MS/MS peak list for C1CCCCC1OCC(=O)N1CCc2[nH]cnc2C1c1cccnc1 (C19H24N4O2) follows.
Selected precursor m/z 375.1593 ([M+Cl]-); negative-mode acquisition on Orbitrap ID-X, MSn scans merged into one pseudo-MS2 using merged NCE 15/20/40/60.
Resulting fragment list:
44.998 20
74.024 24
93.046 7
142.087 8
156.103 78
168.056 20
170.072 54
199.099 6
339.182 100
375.160 15
